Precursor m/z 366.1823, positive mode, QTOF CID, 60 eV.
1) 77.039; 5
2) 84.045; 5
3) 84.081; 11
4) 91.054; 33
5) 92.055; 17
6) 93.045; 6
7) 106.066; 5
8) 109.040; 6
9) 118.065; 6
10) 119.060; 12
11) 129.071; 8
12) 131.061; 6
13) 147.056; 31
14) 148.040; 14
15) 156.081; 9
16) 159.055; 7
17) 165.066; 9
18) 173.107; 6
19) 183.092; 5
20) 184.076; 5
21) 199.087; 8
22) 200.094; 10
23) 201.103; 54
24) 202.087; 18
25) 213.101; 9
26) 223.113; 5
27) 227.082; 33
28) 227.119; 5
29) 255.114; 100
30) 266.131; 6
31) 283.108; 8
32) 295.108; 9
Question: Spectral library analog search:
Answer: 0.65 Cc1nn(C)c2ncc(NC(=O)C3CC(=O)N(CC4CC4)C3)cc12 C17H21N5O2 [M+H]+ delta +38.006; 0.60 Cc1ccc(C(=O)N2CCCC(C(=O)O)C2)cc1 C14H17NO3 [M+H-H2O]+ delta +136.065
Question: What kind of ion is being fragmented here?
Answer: [M+H]+
Question: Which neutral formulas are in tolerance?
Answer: C21H23N3O3 (+3.0 ppm), C15H25F2N3O5 (-3.3 ppm), C12H26F3N3O6 (-6.4 ppm); 53 CHNOPSFCl formulas within 10 ppm
Question: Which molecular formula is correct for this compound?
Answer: C21H23N3O3
Question: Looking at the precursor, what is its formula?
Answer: C21H24N3O3+
Question: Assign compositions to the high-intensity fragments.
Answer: 255.114 C15H15N2O2+, 227.082 C13H11N2O2+, 201.103 C12H13N2O+, 148.040 C8H6NO2+, 147.056 C8H7N2O+, 119.060 C7H7N2+, 91.054 C7H7+, 84.081 C5H10N+
Question: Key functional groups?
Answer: amide; lactam; benzene ring; pyridine
Question: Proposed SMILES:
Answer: Cc1ccc(Oc2ccc(NC(=O)C3CC(=O)N(CC4CC4)C3)cn2)cc1
